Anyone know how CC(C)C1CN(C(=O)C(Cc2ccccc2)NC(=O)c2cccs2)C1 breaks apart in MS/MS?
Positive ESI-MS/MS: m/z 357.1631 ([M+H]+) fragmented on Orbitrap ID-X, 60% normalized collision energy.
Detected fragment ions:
{"peak_list": [[110.9895,100,"C5H3OS+"],[100.1117,25,"C6H14N+"],[83.0852,2,"C6H11+"],[55.0540,9,"C4H7+"]]}
